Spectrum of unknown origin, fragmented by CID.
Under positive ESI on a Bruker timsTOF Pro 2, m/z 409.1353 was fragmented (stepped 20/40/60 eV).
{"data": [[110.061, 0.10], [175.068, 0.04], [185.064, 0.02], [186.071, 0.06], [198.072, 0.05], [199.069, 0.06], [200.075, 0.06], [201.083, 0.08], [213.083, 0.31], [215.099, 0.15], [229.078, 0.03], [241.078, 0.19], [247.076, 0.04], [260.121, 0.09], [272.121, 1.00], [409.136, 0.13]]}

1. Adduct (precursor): [M+H]+
2. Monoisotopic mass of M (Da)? 408.1268
3. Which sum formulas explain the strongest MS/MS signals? 215.099 C13H12FN2+, 213.083 C13H10FN2+, 201.083 C12H10FN2+, 198.072 C13H9FN+
4. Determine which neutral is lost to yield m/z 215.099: C5H10N2O4S
5. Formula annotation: C18H21FN4O4S
6. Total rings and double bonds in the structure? 10
7. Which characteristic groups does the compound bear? amide; lactam; benzene ring; pyrazole; aryl fluoride
8. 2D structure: CN1C(=O)CC(CNC(=O)CS(C)(=O)=O)C1c1cnn(-c2ccc(F)cc2)c1
